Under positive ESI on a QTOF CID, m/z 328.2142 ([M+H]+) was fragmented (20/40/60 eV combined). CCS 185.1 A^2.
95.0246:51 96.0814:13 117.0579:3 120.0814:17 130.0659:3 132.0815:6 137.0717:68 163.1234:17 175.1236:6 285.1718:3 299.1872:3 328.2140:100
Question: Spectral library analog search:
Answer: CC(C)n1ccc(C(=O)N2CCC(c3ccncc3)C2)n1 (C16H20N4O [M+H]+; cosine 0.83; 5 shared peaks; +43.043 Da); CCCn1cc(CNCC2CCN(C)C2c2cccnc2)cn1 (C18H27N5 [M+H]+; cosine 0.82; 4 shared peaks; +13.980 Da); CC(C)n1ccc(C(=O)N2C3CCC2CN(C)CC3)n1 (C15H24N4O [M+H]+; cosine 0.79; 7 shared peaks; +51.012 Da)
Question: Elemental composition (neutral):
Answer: C18H25N5O
Question: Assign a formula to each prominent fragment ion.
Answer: 299.1872 C17H23N4O+; 175.1236 C11H15N2+; 163.1234 C10H15N2+; 137.0717 C7H9N2O+; 132.0815 C9H10N+; 120.0814 C8H10N+; 96.0814 C6H10N+; 95.0246 C4H3N2O+
Question: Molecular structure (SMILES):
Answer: C(=O)(NCC1CCN(C)C1c1cccnc1)c1cnn(CCC)c1
